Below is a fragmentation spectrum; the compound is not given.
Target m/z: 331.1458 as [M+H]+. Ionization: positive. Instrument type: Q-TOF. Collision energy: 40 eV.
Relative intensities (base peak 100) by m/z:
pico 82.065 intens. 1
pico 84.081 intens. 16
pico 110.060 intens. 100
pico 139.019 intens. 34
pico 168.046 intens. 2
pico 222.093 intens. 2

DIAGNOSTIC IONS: 84.081 = tetrahydropyridinium (piperidine type)
FORMULA: C18H19FN2O3
RDBE: 10
SMILES: Cc1cnccc1OC1CCN(C(=O)c2cccc(F)c2O)CC1
NAME: 2-fluoro-6-{4-[(3-methylpyridin-4-yl)oxy]piperidine-1-carbonyl}phenol
